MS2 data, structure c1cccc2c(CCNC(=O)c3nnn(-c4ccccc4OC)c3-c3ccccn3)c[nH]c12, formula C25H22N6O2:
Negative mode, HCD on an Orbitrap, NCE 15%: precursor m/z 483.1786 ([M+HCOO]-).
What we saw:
437.1731|100(C25H21N6O2-) 44.9976|69 241.1082|6
